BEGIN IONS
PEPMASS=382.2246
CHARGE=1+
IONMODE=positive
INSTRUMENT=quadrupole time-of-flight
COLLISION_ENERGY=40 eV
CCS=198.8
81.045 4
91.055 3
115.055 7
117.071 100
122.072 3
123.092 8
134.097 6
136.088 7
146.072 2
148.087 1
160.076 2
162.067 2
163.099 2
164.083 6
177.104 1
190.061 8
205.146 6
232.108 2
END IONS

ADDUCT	[M+H]+
FORMULA	C21H27N5O2
SMILES	CC1c2ccccc2CN1C(=O)NC1CCC(=O)NC1c1ccnn1C(C)C
